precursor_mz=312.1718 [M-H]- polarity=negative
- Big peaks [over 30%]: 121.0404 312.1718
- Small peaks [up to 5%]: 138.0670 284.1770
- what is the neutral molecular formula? C18H23N3O2
- Top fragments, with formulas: 138.0670 C6H8N3O-; 121.0404 C6H5N2O-
- How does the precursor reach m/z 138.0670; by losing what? C12H14O
- How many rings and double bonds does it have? 9
- Identity: 1-[2-benzyl-2-(hydroxymethyl)pyrrolidin-1-yl]-3-(1H-imidazol-4-yl)propan-1-one
- Structure, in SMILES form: O=C(CCc1c[nH]cn1)N1CCCC1(CO)Cc1ccccc1
- Instrument: Bruker timsTOF Pro 2
- Energy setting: 20 eV
- CCS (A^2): 173.5
